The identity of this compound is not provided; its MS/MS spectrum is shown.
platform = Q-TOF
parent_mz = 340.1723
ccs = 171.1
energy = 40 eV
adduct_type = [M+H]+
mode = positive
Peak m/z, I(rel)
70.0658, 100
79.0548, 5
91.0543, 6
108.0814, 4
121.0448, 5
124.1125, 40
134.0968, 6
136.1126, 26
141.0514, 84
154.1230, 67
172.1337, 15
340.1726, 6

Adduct [M+H]+ -> M = 340.1723 - 1.0073 = 339.1650 Da
35 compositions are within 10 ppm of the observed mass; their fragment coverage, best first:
C18H23F2NO3 +1.2 ppm, 71%
C12H24F2N5O2P +4.3 ppm, 71%
C11H20F3N7O2 +5.8 ppm, 69%
C14H19F2N7O +9.2 ppm, 67%
Same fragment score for C18H23F2NO3 and C12H24F2N5O2P; reported formula C18H23F2NO3 (error +1.2 ppm, RDBE 7).
Explaining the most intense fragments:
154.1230 C9H16NO+, loss of C9H8F2O2
141.0514 C8H7F2+, loss of C10H17NO3
136.1126 C9H14N+, loss of C9H10F2O3
124.1125 C8H14N+, loss of C10H10F2O3
70.0658 C4H8N+, loss of C14H16F2O3; pyrrolinium (proline/pyrrolidine immonium)
Structural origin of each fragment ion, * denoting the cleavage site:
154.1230 *C1CCOCC1C1CCCN1*
141.0514 *CCc1cccc(F)c1F
70.0658 *C1CCCN1*
Correct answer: O=C(CCc1cccc(F)c1F)N1CCCC1C1COCCC1O with formula C18H23F2NO3
A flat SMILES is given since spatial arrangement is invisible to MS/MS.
